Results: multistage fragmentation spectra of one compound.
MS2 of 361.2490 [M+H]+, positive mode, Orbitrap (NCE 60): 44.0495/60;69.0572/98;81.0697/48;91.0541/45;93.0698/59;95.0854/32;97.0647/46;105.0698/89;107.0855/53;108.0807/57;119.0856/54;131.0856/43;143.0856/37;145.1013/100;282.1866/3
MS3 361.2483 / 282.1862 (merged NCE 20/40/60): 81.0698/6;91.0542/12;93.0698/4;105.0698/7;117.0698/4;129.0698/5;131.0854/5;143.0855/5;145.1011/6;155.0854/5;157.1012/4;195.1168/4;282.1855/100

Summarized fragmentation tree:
C21H33N2O3+, minus C2H9NO2 gives C19H24NO+
- What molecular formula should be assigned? C21H32N2O3
- Structure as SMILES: C1C(=O)C2CC(=NOCCN)CCC2(C)C2CCC3(C)C(=O)CCC3C12
- Identify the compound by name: Istaroxime
